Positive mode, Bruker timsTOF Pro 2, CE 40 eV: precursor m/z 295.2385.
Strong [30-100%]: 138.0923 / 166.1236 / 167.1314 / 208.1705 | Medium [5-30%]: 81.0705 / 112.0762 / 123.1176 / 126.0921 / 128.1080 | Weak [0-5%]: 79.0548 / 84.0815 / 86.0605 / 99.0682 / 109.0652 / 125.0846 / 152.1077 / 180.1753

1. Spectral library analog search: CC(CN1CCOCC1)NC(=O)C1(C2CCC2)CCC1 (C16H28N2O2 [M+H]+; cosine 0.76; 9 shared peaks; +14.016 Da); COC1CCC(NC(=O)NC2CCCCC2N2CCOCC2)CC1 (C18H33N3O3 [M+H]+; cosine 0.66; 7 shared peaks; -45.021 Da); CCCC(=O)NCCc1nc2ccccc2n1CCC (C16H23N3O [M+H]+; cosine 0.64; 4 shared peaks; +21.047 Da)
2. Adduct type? [M+H]+
3. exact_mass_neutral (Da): 294.2307
4. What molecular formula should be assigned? C17H30N2O2
5. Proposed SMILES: C=CCC1(C(=O)NC(C)CN2CCOCC2)CCCCC1
